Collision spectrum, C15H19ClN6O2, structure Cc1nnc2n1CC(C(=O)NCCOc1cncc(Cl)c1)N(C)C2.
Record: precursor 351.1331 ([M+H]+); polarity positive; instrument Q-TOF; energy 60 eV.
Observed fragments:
**5-30%** 82.066 [C5H8N+] / 83.061 [C4H7N2+] / 84.045 [C4H6NO+] / 94.030 [C5H4NO+] / 122.073 / 125.083 [C5H9N4+] / 134.072 [C7H8N3+] / 137.083 / 149.083 [C7H9N4+]
**>30%** 84.057 [C3H6N3+] / 96.056 [C4H6N3+] / 97.064 / 110.072 [C5H8N3+] / 130.006 [C5H5ClNO+] / 151.099 [C7H11N4+]
CCS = 173.8
